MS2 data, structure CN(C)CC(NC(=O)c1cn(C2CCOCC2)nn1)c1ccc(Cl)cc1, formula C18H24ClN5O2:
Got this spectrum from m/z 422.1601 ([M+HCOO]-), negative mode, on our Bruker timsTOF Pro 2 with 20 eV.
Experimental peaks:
S, > 30 %: 348.149; 376.154
M, 5–30 %: 290.082
W, ≤ 5 %: 349.143
CCS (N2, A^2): 207.6
